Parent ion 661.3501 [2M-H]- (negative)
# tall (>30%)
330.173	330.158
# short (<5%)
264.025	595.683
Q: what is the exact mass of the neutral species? 331.1784
Which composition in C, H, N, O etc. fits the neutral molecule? C19H25NO4
Main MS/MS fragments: 330.173 C19H24NO4-
Structure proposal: Cc1cccc(C2(NC(=O)C3CC(C)C(C(=O)O)O3)CCCC2)c1
Which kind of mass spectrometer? Bruker timsTOF Pro 2
CE: 40 eV
Collision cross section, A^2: 261.2
